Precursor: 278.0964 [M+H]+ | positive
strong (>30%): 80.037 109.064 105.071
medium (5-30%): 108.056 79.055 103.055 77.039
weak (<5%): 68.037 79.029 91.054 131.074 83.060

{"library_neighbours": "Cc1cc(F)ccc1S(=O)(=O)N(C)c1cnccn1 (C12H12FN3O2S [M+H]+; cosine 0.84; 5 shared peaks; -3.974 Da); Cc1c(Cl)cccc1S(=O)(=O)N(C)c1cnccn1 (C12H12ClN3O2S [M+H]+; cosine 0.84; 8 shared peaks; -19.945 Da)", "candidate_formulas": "C13H15N3O2S (+2.3 ppm), C12H17ClFNO3 (+3.7 ppm), C11H17FNO4P (+4.3 ppm); 31 CHNOPSFCl formulas within 10 ppm", "formula": "C13H15N3O2S", "diagnostic_ions": "91.054 = benzyl/tropylium, 77.039 = phenyl", "groups": "sulfonamide, benzene ring", "smiles": "CCc1ccccc1S(=O)(=O)N(C)c1cnccn1", "instrument": "Bruker timsTOF Pro 2", "collision_energy": "40 eV", "ccs": "161.8"}
